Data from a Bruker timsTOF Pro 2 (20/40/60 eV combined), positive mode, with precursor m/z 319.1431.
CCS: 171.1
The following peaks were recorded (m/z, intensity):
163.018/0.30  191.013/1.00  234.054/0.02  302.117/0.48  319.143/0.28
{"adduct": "[M+H]+", "fragments": "302.117 C15H16F4NO+, 191.013 C8H3F4O+", "formula": "C15H18F4N2O", "groups": "amide, primary amine, benzene ring, piperidine, trifluoromethyl, aryl fluoride", "smiles": "CC(N)C1CCCN(C(=O)c2cc(C(F)(F)F)ccc2F)C1", "name": "1-{1-[2-fluoro-5-(trifluoromethyl)benzoyl]piperidin-3-yl}ethan-1-amine"}
